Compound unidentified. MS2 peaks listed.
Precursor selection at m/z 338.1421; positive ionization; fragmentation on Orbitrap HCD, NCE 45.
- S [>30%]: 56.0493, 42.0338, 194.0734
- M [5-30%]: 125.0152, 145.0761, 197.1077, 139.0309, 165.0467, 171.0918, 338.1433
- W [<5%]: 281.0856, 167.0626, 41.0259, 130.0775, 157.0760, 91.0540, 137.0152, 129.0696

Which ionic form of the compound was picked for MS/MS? [M+H]+. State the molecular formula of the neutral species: C20H20ClN3. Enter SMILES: Clc1ccc(C2(c3ccc(-c4cn[nH]c4)cc3)CCNCC2)cc1.
